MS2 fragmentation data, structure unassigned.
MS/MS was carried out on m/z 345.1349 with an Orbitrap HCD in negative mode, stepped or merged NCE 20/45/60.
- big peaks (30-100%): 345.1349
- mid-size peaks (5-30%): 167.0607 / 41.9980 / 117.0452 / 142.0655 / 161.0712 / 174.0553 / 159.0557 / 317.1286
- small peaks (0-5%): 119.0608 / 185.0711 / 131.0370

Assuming [M-H]-, what neutral mass results? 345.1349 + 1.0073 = 346.1422 Da.
36 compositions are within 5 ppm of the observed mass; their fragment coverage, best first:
C20H18N4O2 -2.3 ppm, 100%
C10H16F2N10O2 -1.2 ppm, 95%
C13H15FN10O +2.1 ppm, 86%
C20H18N4O2 accounts for the largest share of fragment intensity and is selected (-2.3 ppm, RDBE 14).
The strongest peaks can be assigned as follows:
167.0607 C11H7N2-, loss of C9H10N2O2
161.0712 C9H9N2O-, loss of C11H8N2O
142.0655 C10H8N-, loss of C10H9N3O2
117.0452 C7H5N2-, loss of C13H12N2O2
41.9980 CNO-, loss of C19H17N3O; cyanate
Bond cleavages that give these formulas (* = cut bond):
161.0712 *N=Cc1ccc(NC(C)=O)cc1
142.0655 *c1cc2ccccc2nc1C
This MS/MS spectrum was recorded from CC(=O)Nc1ccc(C=NNC(=O)c2cc3ccccc3nc2C)cc1, which has the formula C20H18N4O2.
